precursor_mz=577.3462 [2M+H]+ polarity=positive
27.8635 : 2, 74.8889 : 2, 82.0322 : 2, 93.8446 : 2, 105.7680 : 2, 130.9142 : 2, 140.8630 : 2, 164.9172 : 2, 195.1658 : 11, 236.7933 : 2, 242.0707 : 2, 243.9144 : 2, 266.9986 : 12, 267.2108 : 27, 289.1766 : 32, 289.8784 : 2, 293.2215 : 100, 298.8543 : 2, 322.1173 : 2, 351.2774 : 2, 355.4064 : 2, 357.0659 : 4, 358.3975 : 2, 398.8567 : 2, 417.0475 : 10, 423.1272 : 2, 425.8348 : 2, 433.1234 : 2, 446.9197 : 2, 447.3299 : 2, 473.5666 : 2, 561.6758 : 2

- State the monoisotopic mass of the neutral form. 288.1699
- What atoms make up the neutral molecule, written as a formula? C14H20N6O
- What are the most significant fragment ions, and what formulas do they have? 289.1766 C14H21N6O+
- Suggested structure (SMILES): CC(C)n1cnnc1C1CCN(C(=O)c2cn[nH]c2)CC1
- Name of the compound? 4-[4-(propan-2-yl)-4H-1,2,4-triazol-3-yl]-1-(1H-pyrazole-4-carbonyl)piperidine
- Instrument: Bruker timsTOF Pro 2
- CE: 20/40/60 eV combined
- Collision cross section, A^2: 288.7
